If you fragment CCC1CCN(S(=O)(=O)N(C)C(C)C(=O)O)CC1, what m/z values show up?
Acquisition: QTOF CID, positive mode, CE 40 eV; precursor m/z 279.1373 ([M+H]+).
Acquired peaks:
[69.070:5] "C5H9+"
[70.066:61] "C4H8N+"
[82.065:4] "C5H8N+"
[83.074:6] "C5H9N+"
[83.086:18] "C6H11+"
[84.081:14] "C5H10N+"
[85.088:5] "C5H11N+"
[93.996:11] "CH4NO2S+"
[98.097:29] "C6H12N+"
[110.096:3] "C7H12N+"
[112.113:85] "C7H14N+"
[114.127:4] "C7H16N+"
[122.028:33] "C3H8NO2S+"
[138.023:100] "C3H8NO3S+"
[140.018:5] "C6H6NOS+"
[233.133:7] "C10H21N2O2S+"
